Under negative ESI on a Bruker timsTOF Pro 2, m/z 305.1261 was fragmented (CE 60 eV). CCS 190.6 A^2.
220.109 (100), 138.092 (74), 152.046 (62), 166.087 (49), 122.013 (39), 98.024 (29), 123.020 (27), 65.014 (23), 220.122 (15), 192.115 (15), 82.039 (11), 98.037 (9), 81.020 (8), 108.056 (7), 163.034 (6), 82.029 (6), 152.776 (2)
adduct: [M-H]-
neutral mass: 306.1328
formula: C14H18N4O4
fragments: 166.087 C9H12NO2-, 152.046 C6H6N3O2-, 138.092 C8H12NO-, 123.020 C5H3N2O2-, 122.013 C5H2N2O2-, 98.037 C3H4N3O-, 98.024 C4H4NO2-, 65.014 C3HN2-
rdbe: 8
smiles: O=C1CC(C(=O)Nc2cc(C(=O)O)n[nH]2)CN1C1CCCC1
